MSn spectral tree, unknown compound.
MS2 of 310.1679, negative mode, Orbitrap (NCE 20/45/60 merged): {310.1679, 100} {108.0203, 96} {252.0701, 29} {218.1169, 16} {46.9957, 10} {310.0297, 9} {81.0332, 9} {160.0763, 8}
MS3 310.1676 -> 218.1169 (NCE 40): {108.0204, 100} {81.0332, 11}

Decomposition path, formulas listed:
C17H20N5O- -(C6H6N)-> C11H14N4O-
Q: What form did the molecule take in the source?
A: [M-H]-
Q: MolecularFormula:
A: C17H21N5O
Q: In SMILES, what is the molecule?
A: NC1CC2CC(C(=O)Nc3cnn(Cc4cccnc4)c3)CC12
